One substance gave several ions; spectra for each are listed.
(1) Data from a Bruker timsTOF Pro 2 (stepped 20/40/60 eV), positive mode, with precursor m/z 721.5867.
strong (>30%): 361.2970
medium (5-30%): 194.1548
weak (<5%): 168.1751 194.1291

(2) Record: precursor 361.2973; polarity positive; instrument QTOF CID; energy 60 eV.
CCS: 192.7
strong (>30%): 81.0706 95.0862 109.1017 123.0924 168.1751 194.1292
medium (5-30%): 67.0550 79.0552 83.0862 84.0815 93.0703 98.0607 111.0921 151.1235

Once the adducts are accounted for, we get 360.2897 from 721.5867 as [2M+H]+, 360.2900 from 361.2973 as [M+H]+.
Q: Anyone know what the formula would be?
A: C21H36N4O
Q: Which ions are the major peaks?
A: from the [M+H]+ precursor, 194.1292 C10H16N3O+, 123.0924 C7H11N2+, 109.1017 C8H13+, 95.0862 C7H11+, 81.0706 C6H9+
Q: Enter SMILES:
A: Cc1nn(C)c(C)c1CCCNC(=O)N1CCCC2(CCCCC2)CC1
